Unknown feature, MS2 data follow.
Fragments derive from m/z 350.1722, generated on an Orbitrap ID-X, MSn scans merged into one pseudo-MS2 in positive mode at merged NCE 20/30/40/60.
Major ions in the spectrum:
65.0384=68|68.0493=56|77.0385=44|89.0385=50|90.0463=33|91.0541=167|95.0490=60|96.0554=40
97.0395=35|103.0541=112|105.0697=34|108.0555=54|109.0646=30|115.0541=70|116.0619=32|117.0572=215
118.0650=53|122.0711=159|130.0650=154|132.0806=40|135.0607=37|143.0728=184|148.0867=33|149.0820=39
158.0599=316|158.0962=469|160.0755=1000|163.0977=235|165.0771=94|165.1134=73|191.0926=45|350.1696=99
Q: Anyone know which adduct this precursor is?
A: [M+H]+
Q: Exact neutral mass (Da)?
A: 349.1651
Q: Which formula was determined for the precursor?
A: C18H20N7O+
Q: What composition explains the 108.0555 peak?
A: C5H6N3+
Q: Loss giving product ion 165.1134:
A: C10H7N3O
Q: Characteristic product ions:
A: 77.0385 = phenyl
Q: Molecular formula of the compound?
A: C18H19N7O
Q: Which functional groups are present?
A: amide; benzene ring; piperazine; pyrimidine
Q: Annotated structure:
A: Cc1ccc(-n2cc(C(=O)N3CCN(c4ncccn4)CC3)nn2)cc1
